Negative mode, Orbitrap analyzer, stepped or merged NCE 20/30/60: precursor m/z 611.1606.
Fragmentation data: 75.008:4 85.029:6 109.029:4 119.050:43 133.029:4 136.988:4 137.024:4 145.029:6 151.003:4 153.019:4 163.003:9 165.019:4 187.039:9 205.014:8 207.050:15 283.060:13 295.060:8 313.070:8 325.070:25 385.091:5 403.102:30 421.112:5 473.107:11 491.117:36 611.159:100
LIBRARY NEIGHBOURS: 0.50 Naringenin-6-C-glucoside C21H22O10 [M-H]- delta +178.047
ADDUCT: [M-H]-
CANDIDATE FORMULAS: C27H32O16 (-1.9 ppm), C28H37Cl2F3O5S (-2.0 ppm), C29H26F6N2O6 (-2.7 ppm), C17H26F6N10O6S (+2.8 ppm), C28H28N4O12 (-4.1 ppm); 489 CHNOPSFCl formulas within 5 ppm
FORMULA: C27H32O16
FRAGMENTS: 491.117 C23H23O12-, 403.102 C20H19O9-, 119.050 C8H7O-
CLASS: Organooxygen compounds / Carbohydrates and carbohydrate conjugates
NP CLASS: Shikimates and Phenylpropanoids / Flavonoids
SMILES: O=C1C(=C(O)C=Cc2ccc(O)cc2)C(O)=C(C2OC(CO)C(O)C(O)C2O)C(=O)C1(O)C1OC(CO)C(O)C(O)C1O
NAME: Hydroxysafflor Yellow A
MAIN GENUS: Carthamus
